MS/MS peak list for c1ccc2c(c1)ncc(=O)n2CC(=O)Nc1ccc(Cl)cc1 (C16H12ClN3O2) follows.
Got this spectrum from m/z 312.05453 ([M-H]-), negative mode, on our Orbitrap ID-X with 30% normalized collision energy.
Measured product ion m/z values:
strong (>30%): 159.05664 [C9H7N2O-]
medium (5-30%): 117.04614 [C7H5N2-] 131.06178 [C8H7N2-] 145.04106 [C8H5N2O-]
weak (<5%): 133.04103 185.03604 [C10H5N2O2-] 312.05512 [C16H11ClN3O2-]
